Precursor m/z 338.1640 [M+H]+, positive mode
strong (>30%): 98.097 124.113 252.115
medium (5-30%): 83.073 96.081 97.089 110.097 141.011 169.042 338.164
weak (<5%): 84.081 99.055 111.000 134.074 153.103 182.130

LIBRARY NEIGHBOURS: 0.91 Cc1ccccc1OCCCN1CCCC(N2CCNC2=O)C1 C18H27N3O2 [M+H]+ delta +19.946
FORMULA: C17H24ClN3O2
FRAGMENTS: 252.115 C14H19ClNO+, 141.011 C7H6ClO+, 124.113 C8H14N+, 98.097 C6H12N+, 97.089 C6H11N+
GROUPS: tertiary amine; urea; benzene ring; piperidine; aryl chloride
SMILES: O=C1NCCN1C1CCCN(CCCOc2cccc(Cl)c2)C1
INSTRUMENT: Bruker timsTOF Pro 2
COLLISION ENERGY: 40 eV
CCS: 181.4
